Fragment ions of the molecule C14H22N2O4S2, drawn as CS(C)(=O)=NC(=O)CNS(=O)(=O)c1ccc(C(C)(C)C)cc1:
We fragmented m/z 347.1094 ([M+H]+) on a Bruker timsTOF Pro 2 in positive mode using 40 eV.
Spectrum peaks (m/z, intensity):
strong (>30%): 94.032 [C2H8NOS+] 133.102 [C10H13+]
medium (5-30%): 91.054 105.070 161.108 197.064 [C10H13O2S+]
weak (<5%): 120.012 [C3H6NO2S+] 151.112
